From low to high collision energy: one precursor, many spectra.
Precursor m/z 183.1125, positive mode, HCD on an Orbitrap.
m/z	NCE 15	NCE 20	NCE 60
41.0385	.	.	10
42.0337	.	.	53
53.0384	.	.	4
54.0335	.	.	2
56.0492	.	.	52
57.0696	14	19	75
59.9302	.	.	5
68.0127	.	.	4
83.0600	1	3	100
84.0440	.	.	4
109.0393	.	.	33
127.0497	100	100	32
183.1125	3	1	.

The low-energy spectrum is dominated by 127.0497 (C5H7N2O2+), the high-energy spectrum by 83.0600 (C4H7N2+).
Which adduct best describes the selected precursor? [M+H]+. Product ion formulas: 127.0497 C5H7N2O2+; 109.0393 C5H5N2O+; 83.0600 C4H7N2+; 57.0696 C4H9+. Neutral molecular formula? C9H14N2O2. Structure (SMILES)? Cc1c(C(=O)O)cnn1C(C)(C)C.
